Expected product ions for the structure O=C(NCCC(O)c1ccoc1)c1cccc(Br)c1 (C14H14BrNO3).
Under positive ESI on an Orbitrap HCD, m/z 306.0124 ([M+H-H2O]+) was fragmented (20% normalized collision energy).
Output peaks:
strong (>30%): 107.0491 [C7H7O+]
medium (5-30%): 182.9441 [C7H4BrO+] 79.0541 [C6H7+] 211.9708 [C8H7BrNO+] 306.0128 [C14H13BrNO2+]
